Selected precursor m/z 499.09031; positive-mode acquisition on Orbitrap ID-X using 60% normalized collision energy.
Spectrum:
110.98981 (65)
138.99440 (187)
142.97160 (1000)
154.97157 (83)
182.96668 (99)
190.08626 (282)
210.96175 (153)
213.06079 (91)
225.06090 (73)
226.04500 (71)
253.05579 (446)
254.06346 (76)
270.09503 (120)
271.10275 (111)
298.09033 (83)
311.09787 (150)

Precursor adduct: [M+H]+
Formula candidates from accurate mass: C25H23ClN2O3S2 (-1.7 ppm), C20H20F2N4O5S2 (-2.6 ppm), C15H24ClN6O7PS (-4.6 ppm); 290 CHNOPSFCl formulas within 5 ppm
Formula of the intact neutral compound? C25H23ClN2O3S2
Formula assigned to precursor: C25H24ClN2O3S2+
Library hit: GNE-140
Molecular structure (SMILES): O=C1NC(c2ccc(N3CCOCC3)cc2)(c2ccsc2)CC(O)=C1Sc1ccccc1Cl
